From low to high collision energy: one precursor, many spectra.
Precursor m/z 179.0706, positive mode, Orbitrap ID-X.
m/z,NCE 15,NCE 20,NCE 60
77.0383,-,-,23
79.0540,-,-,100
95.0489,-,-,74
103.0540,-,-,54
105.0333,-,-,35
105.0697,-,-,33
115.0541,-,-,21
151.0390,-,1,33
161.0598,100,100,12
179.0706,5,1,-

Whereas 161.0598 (C10H9O2+) is the most intense fragment under gentle conditions, 79.0540 (C6H7+) prevails under harsh ones.
1. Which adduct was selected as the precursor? [M+H]+
2. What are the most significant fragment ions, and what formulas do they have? 161.0598 C10H9O2+; 151.0390 C8H7O3+; 115.0541 C9H7+; 105.0697 C8H9+; 105.0333 C7H5O+; 103.0540 C8H7+; 95.0489 C6H7O+; 79.0540 C6H7+
3. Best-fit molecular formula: C10H10O3
4. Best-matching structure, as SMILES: CC1COc2c(C(=O)O)cccc21
